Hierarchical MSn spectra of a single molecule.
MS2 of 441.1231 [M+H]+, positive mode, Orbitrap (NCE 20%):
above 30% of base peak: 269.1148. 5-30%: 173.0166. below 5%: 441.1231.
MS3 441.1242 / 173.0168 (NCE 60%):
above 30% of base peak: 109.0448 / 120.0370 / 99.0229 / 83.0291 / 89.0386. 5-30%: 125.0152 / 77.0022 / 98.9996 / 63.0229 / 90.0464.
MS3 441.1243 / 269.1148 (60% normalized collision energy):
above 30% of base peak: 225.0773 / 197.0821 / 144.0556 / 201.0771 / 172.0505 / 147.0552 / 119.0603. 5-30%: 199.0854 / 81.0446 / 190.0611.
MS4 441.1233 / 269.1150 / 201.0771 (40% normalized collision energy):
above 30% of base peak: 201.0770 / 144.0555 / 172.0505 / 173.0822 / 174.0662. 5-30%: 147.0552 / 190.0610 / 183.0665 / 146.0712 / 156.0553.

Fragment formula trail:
C21H19ClFN6O2+, minus C13H12N6O gives C8H7ClFO+
C21H19ClFN6O2+, minus C8H6ClFO gives C13H13N6O+, minus C3H4N2 gives C10H9N4O+
formula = C21H18ClFN6O2
name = Ravoxertinib
smiles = Cn1nccc1Nc1nccc(-c2ccn(C(CO)c3ccc(Cl)c(F)c3)c(=O)c2)n1
